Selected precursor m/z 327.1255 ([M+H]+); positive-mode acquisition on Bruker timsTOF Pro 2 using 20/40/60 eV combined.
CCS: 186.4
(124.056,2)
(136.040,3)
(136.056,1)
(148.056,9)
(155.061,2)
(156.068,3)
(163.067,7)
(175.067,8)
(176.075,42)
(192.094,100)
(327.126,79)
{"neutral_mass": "326.1179", "formula": "C17H15FN4O2", "rdbe": "12", "groups": "amide; benzene ring; pyridine; imidazole; aryl fluoride", "name": "N-{[3-fluoro-4-(1H-imidazol-1-yl)phenyl]methyl}-6-methyl-2-oxo-1,2-dihydropyridine-3-carboxamide", "smiles": "Cc1ccc(C(=O)NCc2ccc(-n3ccnc3)c(F)c2)c(=O)[nH]1"}
